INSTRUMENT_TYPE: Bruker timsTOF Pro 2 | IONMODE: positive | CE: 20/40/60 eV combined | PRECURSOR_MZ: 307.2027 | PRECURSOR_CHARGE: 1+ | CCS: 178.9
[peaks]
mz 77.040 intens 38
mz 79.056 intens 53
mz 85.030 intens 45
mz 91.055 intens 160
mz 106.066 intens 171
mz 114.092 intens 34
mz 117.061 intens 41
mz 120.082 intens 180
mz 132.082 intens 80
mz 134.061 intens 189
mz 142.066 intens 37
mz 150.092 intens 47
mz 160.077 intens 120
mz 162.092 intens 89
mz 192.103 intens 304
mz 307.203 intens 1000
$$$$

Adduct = [M+H]+
Formula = C17H26N2O3
Smiles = COCCC(=O)Nc1cccc(CN2CC(C)OC(C)C2)c1
